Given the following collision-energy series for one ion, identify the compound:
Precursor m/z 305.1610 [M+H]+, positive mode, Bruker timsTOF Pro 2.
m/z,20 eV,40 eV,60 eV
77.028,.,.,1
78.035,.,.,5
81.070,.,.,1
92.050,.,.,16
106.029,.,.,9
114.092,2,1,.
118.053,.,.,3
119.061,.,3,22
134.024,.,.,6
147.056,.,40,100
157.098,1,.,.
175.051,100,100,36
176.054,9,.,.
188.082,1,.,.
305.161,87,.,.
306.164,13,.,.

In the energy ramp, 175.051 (C9H7N2O2+) starts as the base peak and 147.056 (C8H7N2O+) ends as it.
- Top-ranked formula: C15H20N4O3
- Report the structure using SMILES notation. CN1CCOC(CNC(=O)c2cn(C)nc2-c2ccoc2)C1
